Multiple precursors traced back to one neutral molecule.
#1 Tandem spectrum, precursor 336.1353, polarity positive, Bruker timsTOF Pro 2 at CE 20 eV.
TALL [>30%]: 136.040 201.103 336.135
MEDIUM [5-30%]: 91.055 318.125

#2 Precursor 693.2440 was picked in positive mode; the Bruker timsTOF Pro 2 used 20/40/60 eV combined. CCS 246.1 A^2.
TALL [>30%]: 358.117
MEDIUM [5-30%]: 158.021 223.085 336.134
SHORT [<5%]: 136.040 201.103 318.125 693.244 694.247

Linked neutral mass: 335.1280 from 336.1353 as [M+H]+; 335.1274 from 693.2440 as [2M+Na]+
formula	C19H17N3O3
fragments	from the [2M+Na]+ precursor, 358.117 C19H17N3NaO3+, 223.085 C12H12N2NaO+, 201.103 C12H13N2O+, 158.021 C7H5NNaO2+
smiles	Cc1ccc(C(=O)Nc2cccn(Cc3ccccc3)c2=O)c(=O)[nH]1
